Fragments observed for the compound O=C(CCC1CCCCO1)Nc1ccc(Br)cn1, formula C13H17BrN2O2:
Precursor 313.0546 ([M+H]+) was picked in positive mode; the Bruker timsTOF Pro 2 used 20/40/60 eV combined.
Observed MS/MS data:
intense, > 30 %: 123.081,141.092,172.971
moderate, 5–30 %: 79.055,81.071,85.029,94.053,95.086,97.065,155.945,313.056
Collision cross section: 162.9
